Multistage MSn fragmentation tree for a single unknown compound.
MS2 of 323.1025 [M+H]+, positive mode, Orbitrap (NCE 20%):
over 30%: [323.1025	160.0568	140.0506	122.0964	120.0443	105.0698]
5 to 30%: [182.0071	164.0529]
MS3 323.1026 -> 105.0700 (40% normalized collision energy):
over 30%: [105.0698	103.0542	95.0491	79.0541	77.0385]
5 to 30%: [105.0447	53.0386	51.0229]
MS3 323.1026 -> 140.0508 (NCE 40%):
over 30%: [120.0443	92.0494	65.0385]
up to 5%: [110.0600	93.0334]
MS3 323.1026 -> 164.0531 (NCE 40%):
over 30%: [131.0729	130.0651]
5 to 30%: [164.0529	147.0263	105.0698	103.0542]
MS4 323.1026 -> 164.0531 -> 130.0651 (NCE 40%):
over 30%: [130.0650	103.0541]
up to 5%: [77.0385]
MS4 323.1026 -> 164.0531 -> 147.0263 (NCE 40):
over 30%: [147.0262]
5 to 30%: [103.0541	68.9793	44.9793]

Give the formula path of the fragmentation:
C16H17F2N2OS+ -(C8H8F2N2OS)-> C8H9+
C16H17F2N2OS+ -(C9H10FNS)-> C7H7FNO+
C16H17F2N2OS+ -(C7H7F2NO)-> C9H10NS+ -(H2S)-> C9H8N+
C16H17F2N2OS+ -(C7H7F2NO)-> C9H10NS+ -(H3N)-> C9H7S+
Formula: C16H16F2N2OS
Smiles: FC(F)Oc1ccccc1NC(=S)NCCc1ccccc1
